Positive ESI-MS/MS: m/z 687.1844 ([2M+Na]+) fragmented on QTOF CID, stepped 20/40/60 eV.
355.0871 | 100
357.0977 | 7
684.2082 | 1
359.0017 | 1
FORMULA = C17H14F2N2O3
